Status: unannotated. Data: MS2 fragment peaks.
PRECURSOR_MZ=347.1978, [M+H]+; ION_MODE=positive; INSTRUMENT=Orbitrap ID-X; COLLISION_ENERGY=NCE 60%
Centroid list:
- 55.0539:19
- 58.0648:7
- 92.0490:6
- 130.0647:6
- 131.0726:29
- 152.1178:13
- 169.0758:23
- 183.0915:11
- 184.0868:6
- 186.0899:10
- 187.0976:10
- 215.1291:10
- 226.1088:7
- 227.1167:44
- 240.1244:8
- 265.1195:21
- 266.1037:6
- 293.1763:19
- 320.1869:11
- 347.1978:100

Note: [M+H]+ assumed; M = 347.1978 - 1.0073 = 346.1905 Da.
Candidates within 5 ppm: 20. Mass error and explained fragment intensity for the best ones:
C20H22N6 -0.2 ppm, 98%
C17H23FN6O -3.5 ppm, 90%
C19H26N2O4 +3.7 ppm, 64%
Formula C20H22N6 matches the most product ion signal (-0.2 ppm, 13 rings plus double bonds).
Fragment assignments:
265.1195 C14H13N6+, loss of C6H10
226.1088 C12H12N5+, loss of C8H11N
55.0539 C4H7+, loss of C16H16N6
Portions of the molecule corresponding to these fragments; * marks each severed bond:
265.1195 *c1nc2c3cnn(-c4cc(C)ccc4C)c3ncn2n1
The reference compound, Cc1ccc(C)c(-n2ncc3c2ncn2nc(C4CCCCC4)nc32)c1, has the formula C20H22N6.
